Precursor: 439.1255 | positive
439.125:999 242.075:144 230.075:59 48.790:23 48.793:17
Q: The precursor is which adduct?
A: [M+H]+
Q: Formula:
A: C22H22N4O2S2
Q: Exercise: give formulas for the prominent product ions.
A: 242.075 C13H12N3S+, 230.075 C12H12N3S+
Q: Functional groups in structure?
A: sulfonamide, benzene ring, imidazole
Q: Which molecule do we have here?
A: N-({2-ETHYL-6-PHENYLIMIDAZO[2,1-B][1,3,4]THIADIAZOL-5-YL}METHYL)-2,3-DIHYDRO-1H-INDENE-5-SULFONAMIDE
Q: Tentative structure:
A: CCc1nn2c(CNS(=O)(=O)c3ccc4c(c3)CCC4)c(-c3ccccc3)nc2s1
Q: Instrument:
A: Orbitrap ID-X
Q: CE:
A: 20% (normalized)
